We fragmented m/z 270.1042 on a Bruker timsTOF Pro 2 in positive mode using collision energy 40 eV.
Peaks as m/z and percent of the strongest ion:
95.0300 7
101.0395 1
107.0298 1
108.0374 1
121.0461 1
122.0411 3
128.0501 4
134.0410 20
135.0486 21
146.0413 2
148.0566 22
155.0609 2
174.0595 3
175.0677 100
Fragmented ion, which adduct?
[M+H]+
Identify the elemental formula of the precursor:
C15H13FN3O+
Fragment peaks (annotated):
175.0677 C10H8FN2+, 95.0300 C6H4F+
Formula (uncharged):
C15H12FN3O
SMILES:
O=c1ccccn1Cc1ccn(-c2cccc(F)c2)n1
Compound:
1-{[1-(3-fluorophenyl)-1H-pyrazol-3-yl]methyl}-1,2-dihydropyridin-2-one
